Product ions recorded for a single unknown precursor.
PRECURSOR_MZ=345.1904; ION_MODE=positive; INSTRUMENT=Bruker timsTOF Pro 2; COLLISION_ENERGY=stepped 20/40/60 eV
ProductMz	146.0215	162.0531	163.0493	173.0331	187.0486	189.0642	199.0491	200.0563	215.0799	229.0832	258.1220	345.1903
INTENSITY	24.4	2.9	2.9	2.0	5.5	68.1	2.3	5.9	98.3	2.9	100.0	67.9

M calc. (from [M+H]+): 345.1904 - 1.0073 = 344.1831 Da
45 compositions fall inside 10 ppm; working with C16H23F3N4O (+2.1 ppm; RDBE 6).
Fragment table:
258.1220 C12H15F3N3+, loss of C4H9NO
215.0799 C10H10F3N2+, loss of C6H14N2O
200.0563 C9H7F3N2+, loss of C7H17N2O
189.0642 C8H8F3N2+, loss of C8H16N2O
187.0486 C8H6F3N2+, loss of C8H18N2O
146.0215 C6H3F3N+, loss of C10H21N3O
Give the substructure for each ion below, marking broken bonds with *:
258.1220 *C(C)N1CCN(c2cc(C(F)(F)F)ccn2)CC1
215.0799 *CCN(CC*)c1cc(C(F)(F)F)ccn1
146.0215 *c1cc(C(F)(F)F)ccn1
In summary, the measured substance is CC(C)NC(=O)C(C)N1CCN(c2cc(C(F)(F)F)ccn2)CC1, of composition C16H23F3N4O.
Isomers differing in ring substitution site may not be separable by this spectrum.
